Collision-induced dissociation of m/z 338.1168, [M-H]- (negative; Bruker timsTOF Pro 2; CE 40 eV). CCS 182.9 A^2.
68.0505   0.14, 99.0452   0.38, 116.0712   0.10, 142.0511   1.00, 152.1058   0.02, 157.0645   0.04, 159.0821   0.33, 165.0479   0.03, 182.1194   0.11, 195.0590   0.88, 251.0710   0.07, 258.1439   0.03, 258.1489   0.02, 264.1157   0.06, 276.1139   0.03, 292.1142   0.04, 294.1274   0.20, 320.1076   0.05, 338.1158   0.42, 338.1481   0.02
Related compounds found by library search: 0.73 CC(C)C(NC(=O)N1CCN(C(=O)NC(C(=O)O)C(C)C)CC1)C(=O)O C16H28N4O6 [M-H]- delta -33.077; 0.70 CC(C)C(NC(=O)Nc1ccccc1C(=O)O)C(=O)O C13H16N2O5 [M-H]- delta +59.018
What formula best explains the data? C17H22ClNO4
Key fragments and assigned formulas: 294.1274 C16H21ClNO2-, 195.0590 C11H12ClO-, 159.0821 C11H11O-, 142.0511 C6H8NO3-, 99.0452 C5H7O2-
Unsaturation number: 7
Putative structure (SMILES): CCCC(NC(=O)C1(c2cccc(Cl)c2)CCOCC1)C(=O)O
What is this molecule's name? 2-{[4-(3-chlorophenyl)oxan-4-yl]formamido}pentanoic acid
